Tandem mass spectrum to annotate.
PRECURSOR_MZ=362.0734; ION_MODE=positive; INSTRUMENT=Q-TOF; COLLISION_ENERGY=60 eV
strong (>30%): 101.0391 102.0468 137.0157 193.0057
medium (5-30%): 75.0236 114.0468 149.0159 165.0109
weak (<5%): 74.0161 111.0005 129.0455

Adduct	[M+H]+
Formula	C17H16ClN3O2S
Groups	amide, aniline nitrogen, benzene ring, piperazine, furan, thiazole, aryl chloride
Smiles	Cc1c(C(=O)N2CCN(c3nccs3)CC2)oc2ccc(Cl)cc12
